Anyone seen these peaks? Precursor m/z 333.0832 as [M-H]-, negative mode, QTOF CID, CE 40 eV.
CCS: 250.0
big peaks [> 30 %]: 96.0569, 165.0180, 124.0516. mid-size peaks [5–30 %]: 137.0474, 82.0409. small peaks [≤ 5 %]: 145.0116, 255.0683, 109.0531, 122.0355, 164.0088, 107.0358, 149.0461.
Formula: C15H15FN4O2S
Smiles: Cc1nc(C(CO)NC(=O)c2sc3cccc(F)c3c2C)n[nH]1
